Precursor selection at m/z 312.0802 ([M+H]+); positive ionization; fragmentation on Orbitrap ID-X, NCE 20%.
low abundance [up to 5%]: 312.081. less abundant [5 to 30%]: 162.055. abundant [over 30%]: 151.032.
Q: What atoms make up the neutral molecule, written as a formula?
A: C16H13N3O2S
Q: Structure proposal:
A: Cc1cccc(NC(=S)NC(=O)c2cc3ccccc3o2)n1
